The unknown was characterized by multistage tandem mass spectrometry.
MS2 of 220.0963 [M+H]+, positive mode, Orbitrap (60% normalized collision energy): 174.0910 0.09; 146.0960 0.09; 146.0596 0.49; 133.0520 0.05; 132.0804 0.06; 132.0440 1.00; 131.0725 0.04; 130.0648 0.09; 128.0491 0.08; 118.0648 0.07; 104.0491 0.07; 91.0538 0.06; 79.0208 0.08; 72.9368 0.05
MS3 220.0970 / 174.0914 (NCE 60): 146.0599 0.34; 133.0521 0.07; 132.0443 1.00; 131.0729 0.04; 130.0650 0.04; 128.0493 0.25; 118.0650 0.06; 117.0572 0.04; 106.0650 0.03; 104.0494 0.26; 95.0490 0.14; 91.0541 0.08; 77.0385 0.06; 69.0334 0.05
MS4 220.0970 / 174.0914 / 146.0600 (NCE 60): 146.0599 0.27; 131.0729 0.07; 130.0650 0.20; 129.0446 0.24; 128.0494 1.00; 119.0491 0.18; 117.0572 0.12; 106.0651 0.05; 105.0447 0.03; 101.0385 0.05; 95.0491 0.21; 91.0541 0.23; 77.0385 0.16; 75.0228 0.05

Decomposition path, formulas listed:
C12H14NO3+, minus CH2O2 gives C11H12NO+, minus C2H4 gives C9H8NO+
Question: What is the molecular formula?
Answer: C12H13NO3
Question: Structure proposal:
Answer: C1c2ccccc2NC(=O)C1CCC(=O)O
Question: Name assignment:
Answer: 3-(2-oxo-1,2,3,4-tetrahydroquinolin-3-yl)propanoic acid
